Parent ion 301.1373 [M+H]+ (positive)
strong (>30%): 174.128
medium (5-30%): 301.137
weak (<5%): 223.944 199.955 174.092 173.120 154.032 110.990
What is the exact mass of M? 300.1296
Deduce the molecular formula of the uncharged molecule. C17H20N2OS
Which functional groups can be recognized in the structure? amide; aniline nitrogen; benzene ring; thiophene
Structural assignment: CN1CCCc2cc(CCNC(=O)c3cccs3)ccc21
Instrument: Orbitrap ID-X
CE: NCE 20
